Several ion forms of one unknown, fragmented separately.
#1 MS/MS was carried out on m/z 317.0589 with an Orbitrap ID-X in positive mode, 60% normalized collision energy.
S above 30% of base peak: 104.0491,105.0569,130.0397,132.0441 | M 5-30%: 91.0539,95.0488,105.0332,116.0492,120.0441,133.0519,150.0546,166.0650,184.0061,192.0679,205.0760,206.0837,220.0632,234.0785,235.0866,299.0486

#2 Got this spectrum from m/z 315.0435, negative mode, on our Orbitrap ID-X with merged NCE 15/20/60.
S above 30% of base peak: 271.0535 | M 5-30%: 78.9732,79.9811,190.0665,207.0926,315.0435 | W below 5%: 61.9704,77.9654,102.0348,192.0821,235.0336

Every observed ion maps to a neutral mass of 316.0516 from 317.0589 as [M+H]+; 316.0508 from 315.0435 as [M-H]-.
Q: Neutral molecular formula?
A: C15H12N2O4S
Q: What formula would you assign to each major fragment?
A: from the [M+H]+ precursor, 299.0486 C15H11N2O3S+; 132.0441 C8H6NO+; 120.0441 C7H6NO+; 105.0569 C7H7N+; 104.0491 C7H6N+
Q: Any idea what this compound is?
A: 2-[(1,1-dioxido-1,2-benzisothiazol-3-yl)(methyl)amino]benzoic acid
Q: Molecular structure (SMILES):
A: CN(C1=NS(=O)(=O)c2ccccc21)c1ccccc1C(=O)O
